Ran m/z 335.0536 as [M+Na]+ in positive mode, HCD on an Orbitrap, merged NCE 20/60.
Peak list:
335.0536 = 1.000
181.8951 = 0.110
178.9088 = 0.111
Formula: C17H12O6
